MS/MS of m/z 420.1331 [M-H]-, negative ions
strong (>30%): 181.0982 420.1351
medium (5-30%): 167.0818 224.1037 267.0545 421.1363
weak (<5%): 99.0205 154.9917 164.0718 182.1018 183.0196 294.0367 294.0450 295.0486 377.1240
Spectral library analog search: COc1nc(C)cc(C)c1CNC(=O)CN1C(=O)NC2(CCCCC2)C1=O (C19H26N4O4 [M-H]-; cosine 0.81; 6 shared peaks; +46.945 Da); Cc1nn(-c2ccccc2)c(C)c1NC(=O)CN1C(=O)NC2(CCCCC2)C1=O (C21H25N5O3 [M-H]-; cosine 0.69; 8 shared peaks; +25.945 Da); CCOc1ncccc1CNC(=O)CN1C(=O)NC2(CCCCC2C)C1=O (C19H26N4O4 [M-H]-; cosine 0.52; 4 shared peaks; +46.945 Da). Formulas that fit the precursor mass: C20H24ClN3O5 (-0.2 ppm), C14H25F2NO11 (+1.9 ppm), C16H20ClN9O3 (+6.2 ppm), C16H20FN9O2S (-9.7 ppm), C10H28ClN9O3S2 (-9.8 ppm); 177 CHNOPSFCl formulas within 10 ppm. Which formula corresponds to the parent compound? C20H24ClN3O5. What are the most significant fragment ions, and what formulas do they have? 267.0545 C12H12ClN2O3-; 224.1037 C10H14N3O3-; 181.0982 C9H13N2O2-. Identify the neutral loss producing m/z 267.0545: C8H11NO2. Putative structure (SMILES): O=C(CN1C(=O)NC2(CCCCC2)C1=O)NCCc1cc(Cl)c2c(c1)OCCO2. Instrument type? Bruker timsTOF Pro 2. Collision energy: 40 eV. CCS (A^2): 192.8.
